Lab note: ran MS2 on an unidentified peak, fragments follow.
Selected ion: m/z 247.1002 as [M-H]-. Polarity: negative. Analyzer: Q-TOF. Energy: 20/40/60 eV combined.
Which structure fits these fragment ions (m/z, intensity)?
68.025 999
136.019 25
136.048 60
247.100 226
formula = C12H13FN4O
smiles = CC(CC(=O)Nc1ccc(F)cc1)n1cncn1
